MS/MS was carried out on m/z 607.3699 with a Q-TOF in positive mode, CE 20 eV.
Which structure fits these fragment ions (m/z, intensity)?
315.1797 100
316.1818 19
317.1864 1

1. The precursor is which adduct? [2M+Na]+
2. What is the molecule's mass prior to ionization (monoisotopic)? 292.1899
3. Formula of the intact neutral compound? C15H24N4O2
4. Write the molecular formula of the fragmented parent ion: C30H48N8NaO4+
